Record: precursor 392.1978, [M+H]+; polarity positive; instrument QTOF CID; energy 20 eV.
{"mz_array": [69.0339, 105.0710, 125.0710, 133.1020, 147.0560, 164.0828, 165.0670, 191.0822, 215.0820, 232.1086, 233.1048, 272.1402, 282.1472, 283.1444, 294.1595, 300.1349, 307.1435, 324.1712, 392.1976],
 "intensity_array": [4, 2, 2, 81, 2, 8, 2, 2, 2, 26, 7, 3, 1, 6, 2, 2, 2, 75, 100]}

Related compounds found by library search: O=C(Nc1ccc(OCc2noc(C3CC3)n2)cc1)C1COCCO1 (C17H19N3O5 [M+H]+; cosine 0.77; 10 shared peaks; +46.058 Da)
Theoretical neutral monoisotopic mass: 391.1896
Assigned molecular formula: C23H25N3O3
Label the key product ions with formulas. 324.1712 C19H22N3O2+, 232.1086 C12H14N3O2+, 133.1020 C10H13+
2D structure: Cc1ccc(C(C)(C)C(=O)Nc2ccc(OCc3noc(C4CC4)n3)cc2)cc1
